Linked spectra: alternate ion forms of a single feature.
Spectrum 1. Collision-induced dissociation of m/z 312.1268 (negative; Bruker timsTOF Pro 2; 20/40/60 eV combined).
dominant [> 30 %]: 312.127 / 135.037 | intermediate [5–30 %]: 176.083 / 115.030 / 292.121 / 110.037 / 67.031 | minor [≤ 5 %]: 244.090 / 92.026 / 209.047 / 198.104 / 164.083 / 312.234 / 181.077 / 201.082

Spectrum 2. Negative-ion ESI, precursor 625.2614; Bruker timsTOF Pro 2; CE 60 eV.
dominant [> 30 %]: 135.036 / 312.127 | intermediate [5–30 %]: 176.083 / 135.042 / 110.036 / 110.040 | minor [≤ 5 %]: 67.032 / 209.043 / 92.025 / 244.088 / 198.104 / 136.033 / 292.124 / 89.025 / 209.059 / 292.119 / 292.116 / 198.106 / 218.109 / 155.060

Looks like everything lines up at 313.1341 from 312.1268 as [M-H]-, 313.1343 from 625.2614 as [2M-H]- neutral.
1. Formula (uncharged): C16H16FN5O
2. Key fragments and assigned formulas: from the [M-H]- precursor, 292.121 C16H14N5O-, 176.083 C9H10N3O-, 135.037 C7H4FN2-, 115.030 C7H3N2-, 110.037 C4H4N3O-
3. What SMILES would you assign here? N#Cc1ccc(N2CCCC(NC(=O)c3cc[nH]n3)C2)c(F)c1
